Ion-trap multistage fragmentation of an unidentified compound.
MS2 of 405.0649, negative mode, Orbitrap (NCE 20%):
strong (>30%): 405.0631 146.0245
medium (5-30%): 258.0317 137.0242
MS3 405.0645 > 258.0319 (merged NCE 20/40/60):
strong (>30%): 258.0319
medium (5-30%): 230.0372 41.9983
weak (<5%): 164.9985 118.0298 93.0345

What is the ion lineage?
C22H14ClN2O4- -(C8H5NO2)-> C14H9ClNO2-
Adduct: [M-H]-
Formula: C22H15ClN2O4
Smiles: c1(C(=O)Nc2ccc(Cl)cc2CN2C(=O)c3ccccc3C2=O)ccccc1O
Name: CPPHA
